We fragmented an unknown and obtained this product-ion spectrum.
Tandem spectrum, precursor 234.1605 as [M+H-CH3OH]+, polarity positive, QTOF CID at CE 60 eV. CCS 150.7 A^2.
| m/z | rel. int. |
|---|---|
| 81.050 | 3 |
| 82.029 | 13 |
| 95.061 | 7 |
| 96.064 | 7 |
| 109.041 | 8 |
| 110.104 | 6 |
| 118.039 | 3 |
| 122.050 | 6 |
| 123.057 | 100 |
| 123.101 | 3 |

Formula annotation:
C14H23N3O2
Best-matching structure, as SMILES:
COCc1nn(C)cc1C(=O)N1CCCCCCC1
Compound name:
1-[3-(methoxymethyl)-1-methyl-1H-pyrazole-4-carbonyl]azocane
